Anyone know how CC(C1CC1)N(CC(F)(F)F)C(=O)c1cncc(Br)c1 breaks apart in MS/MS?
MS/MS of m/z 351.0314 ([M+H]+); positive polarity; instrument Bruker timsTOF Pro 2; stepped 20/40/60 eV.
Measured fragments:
351.0320 [0.45]
282.9700 [1.00]
262.9634 [0.10]
212.9666 [0.02]
196.9717 [0.04]
185.9556 [0.08]
183.9399 [0.04]
157.9607 [0.13]
156.9527 [0.10]
155.9449 [0.09]
79.0420 [0.05]
78.0343 [0.02]
